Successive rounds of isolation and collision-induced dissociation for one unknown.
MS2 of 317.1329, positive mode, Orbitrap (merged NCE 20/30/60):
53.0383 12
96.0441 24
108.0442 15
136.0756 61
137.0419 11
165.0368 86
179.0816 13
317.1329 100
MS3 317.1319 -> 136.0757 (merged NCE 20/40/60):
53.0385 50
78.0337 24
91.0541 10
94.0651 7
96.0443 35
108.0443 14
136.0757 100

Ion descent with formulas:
C17H21N2O2S+ -(C9H11NOS)-> C8H10NO+
adduct	[M+H]+
formula	C17H20N2O2S
smiles	CCC(=NNC(=O)c1csc2c1CCCC2)c1ccc(C)o1
